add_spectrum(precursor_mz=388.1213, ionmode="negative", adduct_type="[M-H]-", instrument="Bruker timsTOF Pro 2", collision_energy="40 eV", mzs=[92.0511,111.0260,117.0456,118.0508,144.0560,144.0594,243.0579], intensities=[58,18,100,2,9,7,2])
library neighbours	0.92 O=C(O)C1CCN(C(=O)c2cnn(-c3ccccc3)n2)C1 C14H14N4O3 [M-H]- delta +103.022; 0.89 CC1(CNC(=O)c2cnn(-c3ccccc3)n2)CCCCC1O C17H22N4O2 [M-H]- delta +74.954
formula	C21H16FN5O2
fragments	144.0560 C8H6N3-; 117.0456 C7H5N2-; 111.0260 C6H4FO-; 92.0511 C6H6N-
groups	amide, benzene ring, pyridine, aryl fluoride
smiles	O=C(NCc1cccnc1Oc1cccc(F)c1)c1cnn(-c2ccccc2)n1
